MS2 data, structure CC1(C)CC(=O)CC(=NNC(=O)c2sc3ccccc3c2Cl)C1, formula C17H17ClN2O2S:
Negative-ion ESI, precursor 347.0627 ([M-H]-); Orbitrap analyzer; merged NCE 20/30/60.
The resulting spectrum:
(347.0615, 72)
(179.0816, 100)
(166.9720, 10)
(41.9980, 63)
